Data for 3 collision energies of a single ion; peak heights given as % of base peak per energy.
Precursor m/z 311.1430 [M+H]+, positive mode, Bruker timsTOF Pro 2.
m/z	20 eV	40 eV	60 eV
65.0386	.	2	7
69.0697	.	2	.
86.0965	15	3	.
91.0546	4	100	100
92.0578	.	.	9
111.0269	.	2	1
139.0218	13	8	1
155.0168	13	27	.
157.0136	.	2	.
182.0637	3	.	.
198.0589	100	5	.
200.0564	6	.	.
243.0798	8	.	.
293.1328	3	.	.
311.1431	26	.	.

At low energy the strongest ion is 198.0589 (C9H12NO2S+), but at high energy 91.0546 (C7H7+) outgrows it.
FRAGMENTS	198.0589 C9H12NO2S+, 155.0168 C7H7O2S+, 139.0218 C7H7OS+, 91.0546 C7H7+, 86.0965 C5H12N+
FORMULA	C15H22N2O3S
SMILES	Cc1cccc(S(=O)(=O)NC(C)C(=O)NC2CCCC2)c1
